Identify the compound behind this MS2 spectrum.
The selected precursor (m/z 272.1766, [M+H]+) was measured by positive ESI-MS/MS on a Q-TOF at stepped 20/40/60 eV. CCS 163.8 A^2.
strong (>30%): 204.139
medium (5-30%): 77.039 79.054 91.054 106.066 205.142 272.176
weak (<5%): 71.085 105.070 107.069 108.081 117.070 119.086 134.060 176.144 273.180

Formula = C16H21N3O
Smiles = CCC(CC)C(=O)Nc1cccc(Cn2cccn2)c1
